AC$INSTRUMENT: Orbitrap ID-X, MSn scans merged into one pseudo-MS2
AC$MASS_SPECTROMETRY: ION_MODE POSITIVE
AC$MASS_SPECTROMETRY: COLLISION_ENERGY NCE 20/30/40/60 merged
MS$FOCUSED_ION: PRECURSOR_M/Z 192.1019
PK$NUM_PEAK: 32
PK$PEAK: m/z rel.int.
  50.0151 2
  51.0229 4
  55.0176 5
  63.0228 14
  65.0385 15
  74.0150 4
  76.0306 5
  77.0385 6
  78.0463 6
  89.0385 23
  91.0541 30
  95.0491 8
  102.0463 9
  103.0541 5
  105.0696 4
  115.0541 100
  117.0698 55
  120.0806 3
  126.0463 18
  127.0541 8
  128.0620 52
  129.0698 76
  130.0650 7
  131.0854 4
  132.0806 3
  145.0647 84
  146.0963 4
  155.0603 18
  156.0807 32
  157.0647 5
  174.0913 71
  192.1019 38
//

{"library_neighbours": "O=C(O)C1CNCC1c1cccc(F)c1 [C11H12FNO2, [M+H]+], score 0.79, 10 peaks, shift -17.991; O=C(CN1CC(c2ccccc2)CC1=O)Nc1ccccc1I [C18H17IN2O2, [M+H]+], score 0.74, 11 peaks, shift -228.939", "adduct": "[M+H]+", "candidate_formulas": "C11H13NO2 (0.0 ppm), C6H14ClN5 (+4.5 ppm)", "formula": "C11H13NO2", "precursor_ion": "C11H14NO2+", "fragments": "145.0647 C10H9O+, 129.0698 C10H9+, 115.0541 C9H7+", "smiles": "O=C(O)C1CNCC1c1ccccc1"}
